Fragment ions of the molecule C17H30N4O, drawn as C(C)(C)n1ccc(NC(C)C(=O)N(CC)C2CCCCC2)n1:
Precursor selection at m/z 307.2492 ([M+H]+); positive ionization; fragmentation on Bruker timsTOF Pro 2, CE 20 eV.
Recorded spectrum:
strong (>30%): 152.119 [C8H14N3+]
medium (5-30%): 128.144 [C8H18N+] 180.114 [C9H14N3O+] 307.250 [C17H31N4O+]
weak (<5%): 110.072 [C5H8N3+]
